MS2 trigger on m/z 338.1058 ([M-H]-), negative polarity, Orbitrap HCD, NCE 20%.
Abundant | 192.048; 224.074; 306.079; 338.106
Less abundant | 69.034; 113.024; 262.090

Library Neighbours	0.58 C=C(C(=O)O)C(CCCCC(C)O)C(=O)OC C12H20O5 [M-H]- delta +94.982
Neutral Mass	339.1140
Candidate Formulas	C9H15F6N5O2 (+0.2 ppm), C19H18ClN3O (-2.3 ppm), C16H21NO5S (-2.9 ppm), C8H20ClF2N5O5 (+2.9 ppm), C9H21N7O3S2 (-4.9 ppm); 33 CHNOPSFCl formulas within 5 ppm
Formula	C16H21NO5S
Rdbe	7
Smiles	COC(=O)c1c(NC(=O)CCCC(=O)O)sc2c1CCCCC2
